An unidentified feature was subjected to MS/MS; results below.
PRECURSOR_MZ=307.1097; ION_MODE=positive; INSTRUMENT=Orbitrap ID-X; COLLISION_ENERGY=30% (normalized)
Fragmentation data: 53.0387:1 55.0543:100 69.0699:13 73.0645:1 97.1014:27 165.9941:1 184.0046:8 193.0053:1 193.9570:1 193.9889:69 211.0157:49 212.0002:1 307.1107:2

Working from [M+H]+: M = 307.1097 - 1.0073 = 306.1024 Da.
Mass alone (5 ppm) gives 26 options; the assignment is C13H17F3N2OS, error +3.4 ppm, RDBE 5.
Interpreting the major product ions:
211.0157 C6H6F3N2OS+, loss of C7H12
193.9889 C6H3F3NOS+, loss of C7H15N
97.1014 C7H13+, loss of C6H5F3N2OS
69.0699 C5H9+, loss of C8H9F3N2OS
55.0543 C4H7+, loss of C9H11F3N2OS
Substructure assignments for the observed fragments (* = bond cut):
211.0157 *NC(=O)Cc1nc(C(F)(F)F)cs1
193.9889 *C(=O)Cc1nc(C(F)(F)F)cs1
97.1014 *CC1(CC)CCC1
55.0543 *C1(*)CCC1
Everything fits CCC1(CNC(=O)Cc2nc(C(F)(F)F)cs2)CCC1, a C13H17F3N2OS molecule.
